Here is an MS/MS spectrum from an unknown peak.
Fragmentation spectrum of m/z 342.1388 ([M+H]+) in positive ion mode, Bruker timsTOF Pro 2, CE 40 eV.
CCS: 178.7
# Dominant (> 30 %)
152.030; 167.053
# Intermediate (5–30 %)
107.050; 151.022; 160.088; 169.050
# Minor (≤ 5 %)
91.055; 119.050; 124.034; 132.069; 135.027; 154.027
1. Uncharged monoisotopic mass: 341.1310
2. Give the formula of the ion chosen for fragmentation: C17H20N5OS+
3. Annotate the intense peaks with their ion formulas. 169.050 C9H5N4+; 167.053 C9H11OS+; 151.022 C8H7OS+; 119.050 C8H7O+; 107.050 C7H7O+; 91.055 C7H7+
4. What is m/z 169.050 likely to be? C9H5N4+
5. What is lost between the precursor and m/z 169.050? C8H15NOS
6. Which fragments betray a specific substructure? 91.055 = benzyl/tropylium
7. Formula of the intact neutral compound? C17H19N5OS
8. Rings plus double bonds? 11
9. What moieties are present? methoxy, aniline nitrogen, thioether, benzene ring
10. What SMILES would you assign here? c1c(CNc2cccc(-n3nnnc3C)c2)ccc(SC)c1OC
